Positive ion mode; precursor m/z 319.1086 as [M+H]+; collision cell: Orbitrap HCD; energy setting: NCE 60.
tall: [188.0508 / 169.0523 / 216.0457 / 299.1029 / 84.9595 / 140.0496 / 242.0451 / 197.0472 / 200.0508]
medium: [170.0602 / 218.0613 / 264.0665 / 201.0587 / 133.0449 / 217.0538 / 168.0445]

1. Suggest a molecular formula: C16H15FN2O4
2. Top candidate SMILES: OC(=O)c1cn2c3c(c(C4(N)CC4)c(F)cc3c1=O)OCC2C
3. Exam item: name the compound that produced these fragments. Pazufloxacin
